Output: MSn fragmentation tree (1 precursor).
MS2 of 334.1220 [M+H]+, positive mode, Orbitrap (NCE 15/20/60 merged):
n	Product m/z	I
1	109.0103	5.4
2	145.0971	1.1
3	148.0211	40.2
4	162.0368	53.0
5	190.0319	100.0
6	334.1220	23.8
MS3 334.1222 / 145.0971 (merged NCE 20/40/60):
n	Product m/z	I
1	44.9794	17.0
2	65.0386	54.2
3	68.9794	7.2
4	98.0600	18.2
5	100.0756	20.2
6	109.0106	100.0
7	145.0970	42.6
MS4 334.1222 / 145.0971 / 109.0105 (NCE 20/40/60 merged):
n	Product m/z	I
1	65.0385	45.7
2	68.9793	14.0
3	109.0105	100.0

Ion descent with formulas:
C16H20N3O3S+, minus C10H7NOS gives C6H13N2O2+
FORMULA: C16H19N3O3S
SMILES: NC(=O)C1(O)CCN(C(=O)CCc2nc3ccccc3s2)CC1
NAME: 1-[3-(1,3-benzothiazol-2-yl)propanoyl]-4-hydroxypiperidine-4-carboxamide
